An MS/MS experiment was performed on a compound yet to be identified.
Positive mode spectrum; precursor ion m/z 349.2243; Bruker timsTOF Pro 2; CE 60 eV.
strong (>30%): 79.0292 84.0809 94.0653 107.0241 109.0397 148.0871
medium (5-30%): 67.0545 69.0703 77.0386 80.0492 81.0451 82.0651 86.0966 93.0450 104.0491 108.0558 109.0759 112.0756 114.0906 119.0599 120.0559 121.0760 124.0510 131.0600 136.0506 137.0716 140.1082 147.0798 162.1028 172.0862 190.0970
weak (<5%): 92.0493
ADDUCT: [M+H]+
NEUTRAL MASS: 348.2161
PRECURSOR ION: C18H29N4O3+
FRAGMENTS: 148.0871 C8H10N3+, 107.0241 C5H3N2O+, 94.0653 C6H8N+, 84.0809 C5H10N+, 79.0292 C4H3N2+
DIAGNOSTIC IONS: 84.0809 = tetrahydropyridinium (piperidine type)
FORMULA: C18H28N4O3
RDBE: 7
GROUPS: amide; aniline nitrogen; nitrile; piperidine
SMILES: CCOCC(NC(=O)C1CCN(c2oc(C)nc2C#N)CC1)C(C)C
